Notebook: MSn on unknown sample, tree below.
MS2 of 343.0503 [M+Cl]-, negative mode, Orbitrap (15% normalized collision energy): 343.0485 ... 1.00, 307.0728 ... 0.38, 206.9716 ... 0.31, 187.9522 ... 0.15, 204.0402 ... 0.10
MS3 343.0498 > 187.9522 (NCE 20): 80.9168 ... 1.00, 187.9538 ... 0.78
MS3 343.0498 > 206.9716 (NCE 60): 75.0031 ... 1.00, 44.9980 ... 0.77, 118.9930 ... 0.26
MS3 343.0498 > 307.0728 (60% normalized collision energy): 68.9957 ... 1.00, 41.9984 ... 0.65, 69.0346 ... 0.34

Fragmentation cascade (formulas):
C12H15ClF3N2O2S- -(ClH)-> C12H14F3N2O2S-
State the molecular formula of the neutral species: C12H15F3N2O2S
Can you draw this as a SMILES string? Cc1cscc1NC(=O)N1CCC(O)(C(F)(F)F)CC1
